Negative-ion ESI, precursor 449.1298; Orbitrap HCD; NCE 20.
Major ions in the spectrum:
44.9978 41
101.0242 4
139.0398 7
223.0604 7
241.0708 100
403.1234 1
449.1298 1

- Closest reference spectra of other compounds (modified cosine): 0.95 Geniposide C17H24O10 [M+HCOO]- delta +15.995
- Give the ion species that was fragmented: [M+HCOO]-
- Determine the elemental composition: C17H24O11
- Structure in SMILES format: C12C(C)CC(=O)C1(O)C(C(=O)OC)=COC2OC1OC(CO)C(O)C(O)C1O
- Can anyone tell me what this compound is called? Hastatoside
- Anyone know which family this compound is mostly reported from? Verbenaceae
